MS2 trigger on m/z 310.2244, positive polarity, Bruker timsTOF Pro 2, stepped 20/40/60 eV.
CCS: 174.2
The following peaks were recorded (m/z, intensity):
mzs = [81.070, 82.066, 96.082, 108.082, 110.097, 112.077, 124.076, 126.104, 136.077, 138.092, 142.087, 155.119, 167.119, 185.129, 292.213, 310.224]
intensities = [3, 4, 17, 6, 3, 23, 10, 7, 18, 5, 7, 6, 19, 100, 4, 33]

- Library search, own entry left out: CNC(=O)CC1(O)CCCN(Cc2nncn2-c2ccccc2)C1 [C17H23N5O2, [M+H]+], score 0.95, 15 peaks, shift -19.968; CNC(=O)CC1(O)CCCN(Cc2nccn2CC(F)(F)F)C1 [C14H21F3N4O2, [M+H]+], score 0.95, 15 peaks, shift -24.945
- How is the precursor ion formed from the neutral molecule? [M+H]+
- Neutral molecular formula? C15H27N5O2
- The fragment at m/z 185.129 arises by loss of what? C6H11N3
- Groups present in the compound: amide, alcohol, tertiary amine, piperidine
- Write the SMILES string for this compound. C1(O)(CC(=O)NC)CCCN(Cc2nnc(C)n2CCC)C1
- Any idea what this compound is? 2-{3-hydroxy-1-[(5-methyl-4-propyl-4H-1,2,4-triazol-3-yl)methyl]piperidin-3-yl}-N-methylacetamide
